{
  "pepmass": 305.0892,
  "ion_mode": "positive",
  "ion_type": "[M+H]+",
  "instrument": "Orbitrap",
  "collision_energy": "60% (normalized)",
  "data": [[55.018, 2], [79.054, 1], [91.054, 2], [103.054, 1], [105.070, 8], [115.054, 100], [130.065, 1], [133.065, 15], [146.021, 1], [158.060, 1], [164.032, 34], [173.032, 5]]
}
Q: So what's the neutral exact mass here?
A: 304.0823
Q: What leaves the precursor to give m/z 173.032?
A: C9H8O
Q: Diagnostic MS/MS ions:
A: 91.054 = benzyl/tropylium
Q: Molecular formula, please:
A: C16H11F3N2O
Q: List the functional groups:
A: benzene ring, pyridine, trifluoromethyl
Q: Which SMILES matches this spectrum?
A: FC(F)(F)c1ccc(C2=NC3c4ccccc4CC3O2)nc1
